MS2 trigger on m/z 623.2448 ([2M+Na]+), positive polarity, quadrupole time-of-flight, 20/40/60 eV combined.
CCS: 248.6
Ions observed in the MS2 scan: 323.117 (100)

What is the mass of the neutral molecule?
300.1274
Which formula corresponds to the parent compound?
C17H17FN2O2
